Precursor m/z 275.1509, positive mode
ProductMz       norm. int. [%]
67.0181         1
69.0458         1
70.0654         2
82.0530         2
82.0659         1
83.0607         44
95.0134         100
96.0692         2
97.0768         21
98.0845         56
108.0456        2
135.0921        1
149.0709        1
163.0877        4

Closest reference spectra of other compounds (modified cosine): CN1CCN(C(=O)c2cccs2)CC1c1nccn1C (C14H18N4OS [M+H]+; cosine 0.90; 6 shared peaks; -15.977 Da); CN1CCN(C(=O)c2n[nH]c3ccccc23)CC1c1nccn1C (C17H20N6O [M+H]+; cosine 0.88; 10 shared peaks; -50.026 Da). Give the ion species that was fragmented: [M+H]+. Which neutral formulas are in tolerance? C14H18N4O2 (+2.4 ppm), C11H22ClF3N2 (+4.6 ppm), C8H20F2N4O4 (-6.0 ppm), C9H18F4N4O (+7.1 ppm), C13H22O6 (+7.2 ppm); 13 CHNOPSFCl formulas within 10 ppm. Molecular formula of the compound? C14H18N4O2. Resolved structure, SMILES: CN1CCN(C(=O)c2ccco2)CC1c1nccn1C. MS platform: Bruker timsTOF Pro 2. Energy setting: 60 eV. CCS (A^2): 157.5.
